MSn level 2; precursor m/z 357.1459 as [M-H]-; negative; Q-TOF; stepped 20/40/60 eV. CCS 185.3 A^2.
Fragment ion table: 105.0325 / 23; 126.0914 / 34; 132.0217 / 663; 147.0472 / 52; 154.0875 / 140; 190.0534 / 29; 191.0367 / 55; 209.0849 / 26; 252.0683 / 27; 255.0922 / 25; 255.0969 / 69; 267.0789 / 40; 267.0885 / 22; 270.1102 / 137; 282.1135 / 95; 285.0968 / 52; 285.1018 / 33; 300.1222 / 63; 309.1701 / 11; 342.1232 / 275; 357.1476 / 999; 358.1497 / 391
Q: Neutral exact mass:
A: 358.1529
Q: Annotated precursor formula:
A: C19H21N2O5-
Q: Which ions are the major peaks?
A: 342.1232 C18H18N2O5-; 300.1222 C17H18NO4-; 282.1135 C17H16NO3-; 267.0789 C15H11N2O3-; 154.0875 C8H12NO2-; 132.0217 C8H4O2-; 126.0914 C7H12NO-
Q: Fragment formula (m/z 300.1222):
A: C17H18NO4-
Q: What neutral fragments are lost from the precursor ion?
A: CH3 (a methyl radical) to 342.1232
Q: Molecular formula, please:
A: C19H22N2O5
Q: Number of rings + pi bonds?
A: 10
Q: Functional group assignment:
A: amide; methoxy; benzene ring; pyrrolidine; furan
Q: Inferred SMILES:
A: O=C(NC)C12CCOCC1CN(C(=O)c1coc3ccc(OC)cc13)C2
